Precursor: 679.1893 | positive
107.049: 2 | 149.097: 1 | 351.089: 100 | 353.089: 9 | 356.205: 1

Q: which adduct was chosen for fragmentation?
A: [2M+Na]+
Q: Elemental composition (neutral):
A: C16H16N4O2S
Q: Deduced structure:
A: CC(CCc1ccco1)NC(=O)c1csc(-c2ncccn2)n1
Q: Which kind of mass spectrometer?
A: Bruker timsTOF Pro 2
Q: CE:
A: stepped 20/40/60 eV
Q: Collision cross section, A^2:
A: 254.0
